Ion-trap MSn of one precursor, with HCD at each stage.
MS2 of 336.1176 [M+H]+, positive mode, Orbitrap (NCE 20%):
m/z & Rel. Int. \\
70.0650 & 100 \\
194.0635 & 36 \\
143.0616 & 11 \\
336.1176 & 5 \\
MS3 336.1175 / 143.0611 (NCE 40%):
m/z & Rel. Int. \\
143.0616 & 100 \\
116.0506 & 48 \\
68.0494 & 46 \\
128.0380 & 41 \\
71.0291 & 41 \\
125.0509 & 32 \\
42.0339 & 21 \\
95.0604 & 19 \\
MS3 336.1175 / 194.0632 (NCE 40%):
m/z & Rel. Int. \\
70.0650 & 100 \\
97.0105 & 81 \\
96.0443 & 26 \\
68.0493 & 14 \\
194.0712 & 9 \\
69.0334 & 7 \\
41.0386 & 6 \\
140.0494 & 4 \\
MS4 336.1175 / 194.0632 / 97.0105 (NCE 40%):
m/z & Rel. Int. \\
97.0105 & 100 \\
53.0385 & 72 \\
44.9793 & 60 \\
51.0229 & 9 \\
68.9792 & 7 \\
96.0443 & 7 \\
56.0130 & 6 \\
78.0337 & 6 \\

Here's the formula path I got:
C16H19FN3O2S+, minus C10H11NOS gives C6H8FN2O+
C16H19FN3O2S+, minus C6H7FN2O gives C10H12NOS+, minus C5H7NO gives C5H5S+
formula	C16H18FN3O2S
smiles	CCc1ncnc(OC2CCN(C(=O)Cc3ccsc3)C2)c1F
